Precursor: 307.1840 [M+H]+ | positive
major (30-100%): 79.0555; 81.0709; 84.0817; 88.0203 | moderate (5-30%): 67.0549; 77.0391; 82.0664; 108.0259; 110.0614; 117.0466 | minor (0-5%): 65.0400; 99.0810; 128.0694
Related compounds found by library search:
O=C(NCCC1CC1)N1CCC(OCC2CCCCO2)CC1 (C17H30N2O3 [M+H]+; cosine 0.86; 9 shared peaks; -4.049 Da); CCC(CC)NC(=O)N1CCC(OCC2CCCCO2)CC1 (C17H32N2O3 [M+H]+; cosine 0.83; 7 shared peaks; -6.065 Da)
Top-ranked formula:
C14H24F2N2O3
Identify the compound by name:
N-(2,2-difluoroethyl)-4-[(oxan-2-yl)methoxy]piperidine-1-carboxamide
Elucidated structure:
O=C(NCC(F)F)N1CCC(OCC2CCCCO2)CC1
Instrument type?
Bruker timsTOF Pro 2
CE:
60 eV
Collision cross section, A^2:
163.3
